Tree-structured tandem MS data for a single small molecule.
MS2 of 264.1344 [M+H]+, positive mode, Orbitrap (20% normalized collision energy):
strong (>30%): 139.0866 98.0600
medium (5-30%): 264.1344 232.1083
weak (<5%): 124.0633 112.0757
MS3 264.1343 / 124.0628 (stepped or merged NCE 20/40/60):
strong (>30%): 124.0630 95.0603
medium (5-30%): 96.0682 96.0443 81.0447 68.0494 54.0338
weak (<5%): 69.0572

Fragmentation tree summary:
C13H18N3O3+, minus C7H10NO2 gives C6H8N2O+
1. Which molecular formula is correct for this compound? C13H17N3O3
2. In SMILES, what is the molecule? COc1ncc(C)cc1NC(=O)C1CCCC(=O)N1
